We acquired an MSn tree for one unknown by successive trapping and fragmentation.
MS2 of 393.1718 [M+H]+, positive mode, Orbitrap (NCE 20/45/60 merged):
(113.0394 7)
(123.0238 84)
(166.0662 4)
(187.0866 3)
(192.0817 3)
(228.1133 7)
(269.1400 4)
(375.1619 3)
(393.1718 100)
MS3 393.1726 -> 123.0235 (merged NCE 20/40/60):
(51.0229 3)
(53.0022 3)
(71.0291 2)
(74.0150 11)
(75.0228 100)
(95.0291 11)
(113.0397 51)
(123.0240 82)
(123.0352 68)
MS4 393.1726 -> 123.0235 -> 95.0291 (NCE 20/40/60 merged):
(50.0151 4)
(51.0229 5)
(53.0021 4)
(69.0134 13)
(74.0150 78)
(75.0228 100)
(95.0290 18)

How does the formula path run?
C22H22FN4O2+ -(C15H18N4O)-> C7H4FO+ -(CO)-> C6H4F+
formula	C22H21FN4O2
smiles	N1(C(=O)c2cccc(F)c2)CCN(c2ccc(-c3ccc(OC)cc3)nn2)CC1
